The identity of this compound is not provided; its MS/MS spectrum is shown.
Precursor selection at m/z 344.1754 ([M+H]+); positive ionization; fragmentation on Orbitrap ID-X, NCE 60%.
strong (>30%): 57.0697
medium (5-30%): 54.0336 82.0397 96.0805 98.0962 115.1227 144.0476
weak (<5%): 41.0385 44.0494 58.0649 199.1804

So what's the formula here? C14H25N5O3S. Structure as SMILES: Cn1nncc1S(=O)(=O)N1CCCC(CNC(=O)C(C)(C)C)C1.
